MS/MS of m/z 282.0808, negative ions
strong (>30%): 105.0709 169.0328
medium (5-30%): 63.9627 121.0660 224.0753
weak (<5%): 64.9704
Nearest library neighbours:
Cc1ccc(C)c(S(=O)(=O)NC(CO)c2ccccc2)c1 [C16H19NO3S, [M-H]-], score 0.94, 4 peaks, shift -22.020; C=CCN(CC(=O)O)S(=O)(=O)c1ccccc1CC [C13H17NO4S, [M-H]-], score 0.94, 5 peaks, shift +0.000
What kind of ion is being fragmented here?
[M-H]-
Molecular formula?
C13H17NO4S
Which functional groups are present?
carboxylic acid; sulfonamide; benzene ring
Connectivity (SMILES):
C=CCN(CC(=O)O)S(=O)(=O)c1ccc(C)c(C)c1
MS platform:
Bruker timsTOF Pro 2
Which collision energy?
40 eV
Collision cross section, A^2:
165.6
